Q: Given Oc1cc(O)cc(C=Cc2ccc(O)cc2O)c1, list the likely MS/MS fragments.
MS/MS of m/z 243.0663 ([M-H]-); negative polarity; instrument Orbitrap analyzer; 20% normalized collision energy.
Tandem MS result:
157.0651 30
159.0448 46
173.0606 20
175.0759 125
181.0657 44 C13H9O-
185.0234 32
199.0760 147 C13H11O2-
201.0554 85
215.0705 29 C13H11O3-
225.0550 145 C14H9O3-
243.0653 999 C14H11O4-
